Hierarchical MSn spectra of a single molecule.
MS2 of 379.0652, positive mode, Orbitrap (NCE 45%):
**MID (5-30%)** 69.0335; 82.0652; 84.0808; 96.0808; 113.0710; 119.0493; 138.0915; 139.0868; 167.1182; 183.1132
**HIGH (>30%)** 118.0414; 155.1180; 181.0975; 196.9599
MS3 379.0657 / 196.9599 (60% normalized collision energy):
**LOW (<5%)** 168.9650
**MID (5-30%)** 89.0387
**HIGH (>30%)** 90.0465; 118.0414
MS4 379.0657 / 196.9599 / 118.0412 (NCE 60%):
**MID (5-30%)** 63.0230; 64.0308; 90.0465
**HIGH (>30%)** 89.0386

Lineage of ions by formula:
C17H20BrN2O3+, minus C9H14N2O2 gives C8H6BrO+, minus Br gives C8H6O+
1. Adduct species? [M+H]+
2. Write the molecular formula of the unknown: C17H19BrN2O3
3. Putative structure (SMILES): O=C1CC2(CCN(C(=O)C3COc4ccc(Br)cc43)CC2)CN1
